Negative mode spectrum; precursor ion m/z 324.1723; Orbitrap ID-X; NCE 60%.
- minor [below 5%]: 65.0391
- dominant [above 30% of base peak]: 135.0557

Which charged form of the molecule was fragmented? [M-H]-. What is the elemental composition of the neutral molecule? C19H23N3O2. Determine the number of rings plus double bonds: 10. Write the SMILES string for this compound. CCC(C(=O)NCCn1cnc(C2CC2)cc1=O)c1ccccc1. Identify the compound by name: N-[2-(4-cyclopropyl-6-oxo-1,6-dihydropyrimidin-1-yl)ethyl]-2-phenylbutanamide.
